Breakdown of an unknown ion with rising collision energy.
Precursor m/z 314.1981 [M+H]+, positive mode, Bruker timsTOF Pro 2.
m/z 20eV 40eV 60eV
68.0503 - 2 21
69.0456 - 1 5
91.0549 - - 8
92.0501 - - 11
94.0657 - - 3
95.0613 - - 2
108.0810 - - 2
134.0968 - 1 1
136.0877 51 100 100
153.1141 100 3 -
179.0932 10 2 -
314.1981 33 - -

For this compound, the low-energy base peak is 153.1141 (C7H13N4+) and the high-energy base peak is 136.0877 (C7H10N3+).
Q: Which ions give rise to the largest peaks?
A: 153.1141 C7H13N4+, 136.0877 C7H10N3+, 92.0501 C6H6N+, 68.0503 C4H6N+
Q: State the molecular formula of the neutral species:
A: C17H23N5O
Q: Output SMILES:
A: CCCc1ccc(NC(=O)NC2CCCn3nc(C)nc32)cc1
